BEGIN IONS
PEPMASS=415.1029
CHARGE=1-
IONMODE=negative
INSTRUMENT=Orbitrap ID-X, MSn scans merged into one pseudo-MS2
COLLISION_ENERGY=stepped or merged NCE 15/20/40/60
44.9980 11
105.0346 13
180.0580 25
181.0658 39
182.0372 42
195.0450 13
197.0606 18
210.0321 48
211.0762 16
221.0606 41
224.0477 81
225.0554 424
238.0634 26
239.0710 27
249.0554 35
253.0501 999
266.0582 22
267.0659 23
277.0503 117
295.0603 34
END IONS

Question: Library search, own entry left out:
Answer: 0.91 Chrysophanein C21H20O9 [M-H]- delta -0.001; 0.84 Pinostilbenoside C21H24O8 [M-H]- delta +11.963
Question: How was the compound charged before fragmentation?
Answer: [M-H]-
Question: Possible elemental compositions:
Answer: C14H23ClF2N4O4S (+1.2 ppm), C21H20O9 (-1.3 ppm), C15H26Cl2N2O7 (-3.7 ppm), C11H22Cl2F4N6O2 (-3.8 ppm); 118 CHNOPSFCl formulas within 5 ppm
Question: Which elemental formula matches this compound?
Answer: C21H20O9
Question: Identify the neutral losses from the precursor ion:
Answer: C6H10O5 (an anhydrohexose) to 253.0501
Question: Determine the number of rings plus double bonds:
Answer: 12
Question: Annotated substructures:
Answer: ketone; phenol; alcohol; glycoside; benzene ring
Question: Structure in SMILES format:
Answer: Cc1cc(O)c2c(c1)C(=O)c1cccc(OC3OC(CO)C(O)C(O)C3O)c1C2=O
Question: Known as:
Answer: Chrysophanol-8-O-beta-D-glucopyranoside
